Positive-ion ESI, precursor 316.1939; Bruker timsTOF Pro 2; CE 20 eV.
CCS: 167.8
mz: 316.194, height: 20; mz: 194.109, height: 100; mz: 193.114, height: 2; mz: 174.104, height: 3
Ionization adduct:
[M+H]+
Formulas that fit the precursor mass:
C16H29NO3S (-0.6 ppm), C14H23F2N5O (-1.4 ppm), C17H22FN5 (+2.2 ppm), C9H26FN7O2S (+4.3 ppm), C10H27FN5O3P (+9.7 ppm); 15 CHNOPSFCl formulas within 10 ppm
Write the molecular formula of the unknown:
C17H22FN5
What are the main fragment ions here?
194.109 C10H13FN3+
Structure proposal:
c1ncccc1CN(C)CC1CC(F)CN1Cc1ncccn1
